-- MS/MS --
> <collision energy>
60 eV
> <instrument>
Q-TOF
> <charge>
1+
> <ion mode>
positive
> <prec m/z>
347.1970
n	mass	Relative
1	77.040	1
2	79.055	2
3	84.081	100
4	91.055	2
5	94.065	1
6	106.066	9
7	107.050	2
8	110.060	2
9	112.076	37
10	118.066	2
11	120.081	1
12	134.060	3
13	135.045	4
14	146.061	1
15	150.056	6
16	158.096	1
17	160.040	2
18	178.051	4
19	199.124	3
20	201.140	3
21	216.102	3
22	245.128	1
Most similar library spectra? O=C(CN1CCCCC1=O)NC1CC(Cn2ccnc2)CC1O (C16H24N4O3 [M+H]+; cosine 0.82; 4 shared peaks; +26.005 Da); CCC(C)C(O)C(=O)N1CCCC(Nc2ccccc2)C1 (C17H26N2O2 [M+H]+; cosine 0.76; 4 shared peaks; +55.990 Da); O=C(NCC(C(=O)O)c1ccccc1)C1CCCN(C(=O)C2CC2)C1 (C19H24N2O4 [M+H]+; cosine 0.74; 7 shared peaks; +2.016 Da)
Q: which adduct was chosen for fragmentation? [M+H]+
Neutral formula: C19H26N2O4
Formula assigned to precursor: C19H27N2O4+
What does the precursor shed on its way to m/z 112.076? C13H17NO3
Anything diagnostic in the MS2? 84.081 = tetrahydropyridinium (piperidine type)
Structure, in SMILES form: c1(C(=O)O)ccc(C)c(NC(=O)C2CCCN(C(=O)C(C)CC)C2)c1
